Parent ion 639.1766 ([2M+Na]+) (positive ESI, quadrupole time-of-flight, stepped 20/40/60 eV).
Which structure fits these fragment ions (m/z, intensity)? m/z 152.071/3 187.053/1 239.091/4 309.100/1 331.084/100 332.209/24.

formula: C13H16N4O3S
smiles: C1CCN(CCNC(=O)c2n[nH]c3ccccc23)S1(=O)=O
